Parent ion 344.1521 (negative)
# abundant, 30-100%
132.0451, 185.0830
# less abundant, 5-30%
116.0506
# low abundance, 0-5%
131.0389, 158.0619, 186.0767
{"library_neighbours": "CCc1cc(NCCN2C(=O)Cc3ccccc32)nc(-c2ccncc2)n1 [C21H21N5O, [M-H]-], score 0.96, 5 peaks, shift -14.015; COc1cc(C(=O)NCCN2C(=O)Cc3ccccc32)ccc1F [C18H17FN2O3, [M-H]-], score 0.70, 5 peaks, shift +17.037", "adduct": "[M-H]-", "formula": "C20H19N5O", "fragments": "185.0830 C10H9N4-; 158.0619 C10H8NO-; 132.0451 C8H6NO-; 116.0506 C8H6N-", "rdbe": "14", "smiles": "Cc1cc(NCCN2C(=O)Cc3ccccc32)nc(-c2ccncc2)n1", "name": "1-(2-{[6-methyl-2-(pyridin-4-yl)pyrimidin-4-yl]amino}ethyl)-2,3-dihydro-1H-indol-2-one", "instrument": "Bruker timsTOF Pro 2", "collision_energy": "40 eV", "ccs": "192.3"}
